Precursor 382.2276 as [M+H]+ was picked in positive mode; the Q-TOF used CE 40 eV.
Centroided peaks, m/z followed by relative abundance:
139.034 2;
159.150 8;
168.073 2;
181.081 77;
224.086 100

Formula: C18H31N5O2S
Fragments: 224.086 C10H14N3OS+; 181.081 C9H13N2S+; 159.150 C8H19N2O+
Groups: alcohol, tertiary amine, urea, piperazine, pyrrolidine, thiazole
Smiles: CC(O)CN1CCN(C(=O)NCCc2csc(N3CCCC3)n2)CC1C
